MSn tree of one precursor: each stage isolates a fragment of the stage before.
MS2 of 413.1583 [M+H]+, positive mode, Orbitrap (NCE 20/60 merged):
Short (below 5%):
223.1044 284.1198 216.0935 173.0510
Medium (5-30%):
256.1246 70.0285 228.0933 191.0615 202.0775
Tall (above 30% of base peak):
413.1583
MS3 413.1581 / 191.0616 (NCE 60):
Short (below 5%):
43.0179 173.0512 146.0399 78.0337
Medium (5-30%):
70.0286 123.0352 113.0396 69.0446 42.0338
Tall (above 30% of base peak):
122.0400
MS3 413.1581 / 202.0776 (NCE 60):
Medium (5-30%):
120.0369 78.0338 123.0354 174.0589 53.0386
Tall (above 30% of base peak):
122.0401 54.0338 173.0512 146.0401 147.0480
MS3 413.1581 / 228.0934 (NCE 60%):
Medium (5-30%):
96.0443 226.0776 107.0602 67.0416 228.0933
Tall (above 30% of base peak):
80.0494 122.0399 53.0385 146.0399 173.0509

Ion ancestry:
C22H20F3N4O+, minus C12H12F2N2 gives C10H8FN2O+
C22H20F3N4O+, minus C11H11F2NO gives C11H9FN3+
C22H20F3N4O+, minus C9H9F2NO gives C13H11FN3+
Formula: C22H19F3N4O
Smiles: O=C(Nc1cc(F)cc(F)c1)C1CCCN(c2ccnc(-c3ccc(F)cc3)n2)C1
